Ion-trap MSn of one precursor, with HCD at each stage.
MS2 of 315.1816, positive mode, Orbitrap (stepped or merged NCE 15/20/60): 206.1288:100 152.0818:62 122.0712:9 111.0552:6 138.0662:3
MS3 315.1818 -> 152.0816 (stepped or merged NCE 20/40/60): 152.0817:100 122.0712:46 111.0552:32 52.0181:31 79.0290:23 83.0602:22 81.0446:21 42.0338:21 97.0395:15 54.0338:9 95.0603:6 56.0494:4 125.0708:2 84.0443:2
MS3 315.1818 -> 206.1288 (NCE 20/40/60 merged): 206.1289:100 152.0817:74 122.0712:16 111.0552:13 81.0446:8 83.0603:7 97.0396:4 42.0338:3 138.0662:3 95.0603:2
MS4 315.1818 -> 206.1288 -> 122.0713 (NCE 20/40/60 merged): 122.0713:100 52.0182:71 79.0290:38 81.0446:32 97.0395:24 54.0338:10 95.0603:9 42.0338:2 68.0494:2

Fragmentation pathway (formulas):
C17H23N4O2+ -(C10H13NO)-> C7H10N3O+
C17H23N4O2+ -(C6H7NO)-> C11H16N3O+ -(C5H8O)-> C6H8N3+
What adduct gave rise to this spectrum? [M+H]+
So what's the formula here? C17H22N4O2
Translate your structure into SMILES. COc1nccnc1N1CCCC(COc2ccnc(C)c2)C1
